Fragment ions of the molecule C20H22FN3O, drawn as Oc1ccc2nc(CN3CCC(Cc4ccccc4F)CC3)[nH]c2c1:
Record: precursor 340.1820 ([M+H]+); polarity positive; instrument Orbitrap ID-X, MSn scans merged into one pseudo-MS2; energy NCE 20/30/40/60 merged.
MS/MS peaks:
strong (>30%): 206.134 [C13H17FN+] 194.134 [C12H17FN+] 147.055 [C8H7N2O+] 109.045 [C7H6F+] 70.065 [C4H8N+]
medium (5-30%): 83.029 65.039 [C5H5+] 120.044
